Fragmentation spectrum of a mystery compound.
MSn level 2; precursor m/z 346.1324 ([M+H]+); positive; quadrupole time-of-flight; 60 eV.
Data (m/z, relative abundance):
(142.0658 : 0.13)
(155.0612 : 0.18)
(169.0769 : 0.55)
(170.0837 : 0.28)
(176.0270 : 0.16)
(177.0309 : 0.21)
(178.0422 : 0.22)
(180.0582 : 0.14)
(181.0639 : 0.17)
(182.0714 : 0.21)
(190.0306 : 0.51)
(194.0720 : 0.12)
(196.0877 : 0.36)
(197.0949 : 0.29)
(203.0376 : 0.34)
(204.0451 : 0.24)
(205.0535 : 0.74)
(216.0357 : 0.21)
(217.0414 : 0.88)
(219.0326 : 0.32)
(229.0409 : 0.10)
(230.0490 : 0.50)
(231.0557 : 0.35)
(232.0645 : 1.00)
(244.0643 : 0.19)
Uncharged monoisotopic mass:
345.1244
Ion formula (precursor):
C18H21ClN3O2+
Assigned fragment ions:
232.0645 C12H11ClN3+; 205.0535 C11H10ClN2+; 169.0769 C11H9N2+
Interpret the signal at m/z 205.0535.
C11H10ClN2+
What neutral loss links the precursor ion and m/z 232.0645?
C6H10O2
Formula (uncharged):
C18H20ClN3O2
Total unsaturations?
10
Which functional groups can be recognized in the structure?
alcohol, aniline nitrogen, nitrile, benzene ring, pyridine, aryl chloride
Resolved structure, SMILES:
CN(CC1(O)CCOCC1)c1c(C#N)cnc2c(Cl)cc(C)cc12
